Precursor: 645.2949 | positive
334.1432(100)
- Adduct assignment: [2M+Na]+
- Mass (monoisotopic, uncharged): 311.1533
- Based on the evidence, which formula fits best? C16H22FNO4
- Can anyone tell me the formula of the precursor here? C32H44F2N2NaO8+
- Degrees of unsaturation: 6
- MS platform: Bruker timsTOF Pro 2
- Energy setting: 20 eV
- CCS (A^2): 237.8
